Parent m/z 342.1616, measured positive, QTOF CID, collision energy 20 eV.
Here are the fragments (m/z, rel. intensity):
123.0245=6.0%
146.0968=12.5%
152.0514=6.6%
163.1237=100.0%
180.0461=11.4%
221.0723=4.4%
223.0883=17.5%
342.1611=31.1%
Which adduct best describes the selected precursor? [M+H]+
What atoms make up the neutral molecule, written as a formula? C19H20FN3O2
Identify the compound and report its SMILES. CN1CCN(C(=O)CNC(=O)c2ccccc2F)Cc2ccccc21
